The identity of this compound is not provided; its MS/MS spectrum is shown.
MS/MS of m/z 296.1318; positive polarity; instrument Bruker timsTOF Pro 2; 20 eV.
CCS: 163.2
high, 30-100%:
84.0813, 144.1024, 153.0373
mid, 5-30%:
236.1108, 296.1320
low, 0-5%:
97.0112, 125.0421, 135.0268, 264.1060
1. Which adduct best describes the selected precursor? [M+H]+
2. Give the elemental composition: C15H21NO3S
3. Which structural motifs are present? ester, amide, methoxy, pyrrolidine, thiophene
4. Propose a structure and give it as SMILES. COC(=O)C1(C)CCCN1C(=O)CCCc1cccs1
5. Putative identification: methyl 2-methyl-1-[4-(thiophen-2-yl)butanoyl]pyrrolidine-2-carboxylate
